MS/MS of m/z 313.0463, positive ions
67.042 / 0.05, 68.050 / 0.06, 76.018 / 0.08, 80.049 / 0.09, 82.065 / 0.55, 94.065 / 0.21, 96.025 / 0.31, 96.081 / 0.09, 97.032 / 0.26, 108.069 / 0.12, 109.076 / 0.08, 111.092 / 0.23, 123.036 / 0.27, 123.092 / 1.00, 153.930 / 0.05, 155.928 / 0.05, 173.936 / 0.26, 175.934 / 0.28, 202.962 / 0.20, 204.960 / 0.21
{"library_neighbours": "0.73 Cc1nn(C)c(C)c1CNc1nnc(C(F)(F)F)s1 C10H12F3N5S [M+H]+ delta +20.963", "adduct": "[M+H]+", "formula": "C12H14BrFN4", "smiles": "Cc1nn(C)c(C)c1CNc1ncc(F)cc1Br", "instrument": "Bruker timsTOF Pro 2", "collision_energy": "60 eV", "ccs": "160.5"}
